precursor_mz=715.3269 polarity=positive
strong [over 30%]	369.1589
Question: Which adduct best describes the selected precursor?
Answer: [2M+Na]+
Question: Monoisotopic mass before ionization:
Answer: 346.1681
Question: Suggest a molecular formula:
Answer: C22H22N2O2
Question: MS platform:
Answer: Bruker timsTOF Pro 2
Question: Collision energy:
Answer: 20 eV
Question: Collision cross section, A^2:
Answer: 264.3
